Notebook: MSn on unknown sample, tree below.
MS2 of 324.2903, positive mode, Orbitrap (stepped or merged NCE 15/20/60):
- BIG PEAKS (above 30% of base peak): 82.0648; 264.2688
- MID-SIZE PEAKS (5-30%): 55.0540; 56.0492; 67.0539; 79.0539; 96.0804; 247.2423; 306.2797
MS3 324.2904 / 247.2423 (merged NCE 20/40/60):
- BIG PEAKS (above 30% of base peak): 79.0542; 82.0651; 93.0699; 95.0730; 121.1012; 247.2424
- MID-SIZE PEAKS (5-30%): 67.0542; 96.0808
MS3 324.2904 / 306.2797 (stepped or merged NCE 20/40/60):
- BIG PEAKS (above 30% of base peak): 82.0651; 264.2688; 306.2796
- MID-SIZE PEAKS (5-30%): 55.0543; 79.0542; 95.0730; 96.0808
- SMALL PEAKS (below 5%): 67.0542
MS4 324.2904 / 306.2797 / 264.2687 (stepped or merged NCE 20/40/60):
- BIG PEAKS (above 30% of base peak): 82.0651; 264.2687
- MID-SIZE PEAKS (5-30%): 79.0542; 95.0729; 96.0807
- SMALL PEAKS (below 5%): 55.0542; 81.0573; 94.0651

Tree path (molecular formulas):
C20H38NO2+, minus C2H7NO2 gives C18H31+
C20H38NO2+, minus H2O gives C20H36NO+, minus C2H2O gives C18H34N+
Determine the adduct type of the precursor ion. [M+H-H2O]+. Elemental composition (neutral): C20H39NO3. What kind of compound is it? Sphingolipids / Ceramides. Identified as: N-acetylsphingosine. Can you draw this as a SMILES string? CCCCCCCCCCCCCC=CC(O)C(CO)NC(C)=O.
